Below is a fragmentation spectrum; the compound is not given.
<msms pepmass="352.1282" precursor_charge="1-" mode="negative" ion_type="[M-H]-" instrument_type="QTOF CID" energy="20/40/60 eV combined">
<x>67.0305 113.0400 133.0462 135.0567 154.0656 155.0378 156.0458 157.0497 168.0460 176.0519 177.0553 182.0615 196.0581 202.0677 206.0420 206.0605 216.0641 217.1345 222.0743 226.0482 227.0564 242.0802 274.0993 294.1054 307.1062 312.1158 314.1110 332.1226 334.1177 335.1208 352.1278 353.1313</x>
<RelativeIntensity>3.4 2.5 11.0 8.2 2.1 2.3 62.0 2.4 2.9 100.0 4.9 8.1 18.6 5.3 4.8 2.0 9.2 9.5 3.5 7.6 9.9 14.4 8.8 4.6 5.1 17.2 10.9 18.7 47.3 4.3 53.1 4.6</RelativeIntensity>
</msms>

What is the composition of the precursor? C17H17F3N3O2-
What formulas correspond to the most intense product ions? 334.1177 C17H15F3N3O-, 332.1226 C17H16F2N3O2-, 312.1158 C17H15FN3O2-, 242.0802 C12H11F3NO-, 196.0581 C10H8F2NO-, 176.0519 C10H7FNO-, 156.0458 C10H6NO-, 133.0462 C9H6F-
Assignment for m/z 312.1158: C17H15FN3O2-
Which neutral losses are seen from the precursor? H2O (water) to 334.1177; FH (hydrogen fluoride) to 332.1226
Which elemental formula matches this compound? C17H18F3N3O2
How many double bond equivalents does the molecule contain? 9
Top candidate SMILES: O=C(NC1CC(O)C1n1cccn1)c1ccccc1CCC(F)(F)F
What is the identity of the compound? N-[(1S,2R,3R)-3-hydroxy-2-(1H-pyrazol-1-yl)cyclobutyl]-2-(3,3,3-trifluoropropyl)benzamide
